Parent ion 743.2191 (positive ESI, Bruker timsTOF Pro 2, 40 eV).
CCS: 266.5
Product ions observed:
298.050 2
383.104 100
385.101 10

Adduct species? [2M+Na]+
Anyone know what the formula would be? C18H20N2O4S
